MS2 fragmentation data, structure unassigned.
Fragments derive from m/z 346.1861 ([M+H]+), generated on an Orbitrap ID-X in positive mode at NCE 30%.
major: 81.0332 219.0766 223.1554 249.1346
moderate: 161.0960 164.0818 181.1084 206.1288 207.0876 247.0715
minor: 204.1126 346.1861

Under [M+H]+, neutral M equals 346.1861 - 1.0073 = 345.1788 Da.
Got 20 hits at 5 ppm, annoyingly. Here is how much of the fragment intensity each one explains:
C11H24N9O2P -0.7 ppm, 88%
C12H24ClN9O -1.2 ppm, 97%
C15H22F3N5O +3.4 ppm, 80%
C17H23N5O3 -3.7 ppm, 98%
Tie-break: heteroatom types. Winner C17H23N5O3 (-3.7 ppm, RDBE 9); runner-up C12H24ClN9O needs more element kinds.
Working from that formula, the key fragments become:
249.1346 C12H17N4O2+, loss of C5H7NO
223.1554 C11H19N4O+, loss of C6H5NO2
207.0876 C9H11N4O2+, loss of C8H13NO
206.1288 C11H16N3O+, loss of C6H8N2O2
204.1126 C11H14N3O+, loss of C6H10N2O2
181.1084 C8H13N4O+, loss of C9H11NO2
164.0818 C8H10N3O+, loss of C9H14N2O2
81.0332 C5H5O+, loss of C12H19N5O2
Top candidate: 1-[(FURAN-2-YL)METHYL]-3-[1-(3-PROPOXYPYRAZIN-2-YL)PYRROLIDIN-3-YL]UREA, C17H23N5O3, SMILES CCCOc1nccnc1N1CCC(NC(=O)NCc2ccco2)C1
